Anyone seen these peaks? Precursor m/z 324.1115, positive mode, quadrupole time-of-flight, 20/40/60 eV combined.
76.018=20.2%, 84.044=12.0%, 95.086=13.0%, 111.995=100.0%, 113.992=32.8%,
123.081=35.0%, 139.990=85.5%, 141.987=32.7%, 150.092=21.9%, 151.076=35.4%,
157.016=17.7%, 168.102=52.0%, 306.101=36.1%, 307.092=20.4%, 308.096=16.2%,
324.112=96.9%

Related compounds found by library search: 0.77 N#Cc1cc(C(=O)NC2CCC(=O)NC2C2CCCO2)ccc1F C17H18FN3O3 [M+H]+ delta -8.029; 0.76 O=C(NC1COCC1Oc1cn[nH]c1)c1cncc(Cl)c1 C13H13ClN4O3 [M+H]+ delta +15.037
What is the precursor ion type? [M+H]+
State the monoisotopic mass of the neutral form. 323.1037
Write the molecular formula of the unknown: C15H18ClN3O3
Assigned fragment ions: 306.101 C15H17ClN3O2+; 168.102 C9H14NO2+; 151.076 C9H11O2+; 139.990 C6H3ClNO+; 111.995 C5H3ClN+
RDBE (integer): 8
Candidate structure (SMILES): O=C1CCC(NC(=O)c2cncc(Cl)c2)C(C2CCCO2)N1
